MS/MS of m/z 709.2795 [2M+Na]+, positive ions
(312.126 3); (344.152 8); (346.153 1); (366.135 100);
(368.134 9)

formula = C16H25NO5S
fragments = 366.135 C16H25NNaO5S+; 312.126 C15H22NO4S+
smiles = COC(=O)C1CCCCC1S(=O)(=O)N1CC2CC3CC2C1C3O
name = methyl 2-({2-hydroxy-4-azatricyclo[4.2.1.0,3,7]nonan-4-yl}sulfonyl)cyclohexane-1-carboxylate
instrument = Bruker timsTOF Pro 2
collision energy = 40 eV
ccs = 251.6
